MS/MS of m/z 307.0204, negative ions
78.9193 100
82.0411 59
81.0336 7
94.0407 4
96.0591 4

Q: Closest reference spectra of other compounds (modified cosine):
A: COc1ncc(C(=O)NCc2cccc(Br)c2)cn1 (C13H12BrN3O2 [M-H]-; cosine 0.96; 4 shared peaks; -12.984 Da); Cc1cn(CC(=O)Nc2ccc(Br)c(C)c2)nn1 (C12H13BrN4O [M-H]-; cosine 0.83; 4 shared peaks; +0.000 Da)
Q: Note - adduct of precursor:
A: [M-H]-
Q: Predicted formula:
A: C12H13BrN4O
Q: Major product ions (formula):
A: 94.0407 C4H4N3-; 82.0411 C3H4N3-; 78.9193 Br-
Q: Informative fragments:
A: 78.9193 = bromide
Q: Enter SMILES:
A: Cc1ncn(CC(=O)Nc2ccc(Br)c(C)c2)n1
Q: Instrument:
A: Bruker timsTOF Pro 2
Q: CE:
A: 60 eV
Q: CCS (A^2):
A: 165.0
